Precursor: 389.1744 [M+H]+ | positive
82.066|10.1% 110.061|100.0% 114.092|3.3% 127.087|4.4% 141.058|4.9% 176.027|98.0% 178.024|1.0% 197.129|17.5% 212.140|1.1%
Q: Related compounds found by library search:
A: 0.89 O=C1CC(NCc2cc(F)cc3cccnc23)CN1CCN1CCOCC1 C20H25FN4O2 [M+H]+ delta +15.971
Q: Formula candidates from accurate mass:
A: C20H25ClN4O2 (+1.3 ppm), C16H23F3N6S (+3.7 ppm), C21H28N2OS2 (+7.3 ppm), C20H30ClFO2S (+8.3 ppm), C11H26FN6O6P (+9.2 ppm); 106 CHNOPSFCl formulas within 10 ppm
Q: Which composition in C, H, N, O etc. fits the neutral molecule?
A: C20H25ClN4O2
Q: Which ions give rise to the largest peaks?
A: 197.129 C10H17N2O2+; 176.027 C10H7ClN+; 141.058 C10H7N+; 110.061 C6H8NO+; 82.066 C5H8N+
Q: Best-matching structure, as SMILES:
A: O=C1CC(NCc2ccc(Cl)c3cccnc23)CN1CCN1CCOCC1
Q: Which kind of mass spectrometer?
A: Bruker timsTOF Pro 2
Q: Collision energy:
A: 40 eV
Q: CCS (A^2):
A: 188.1
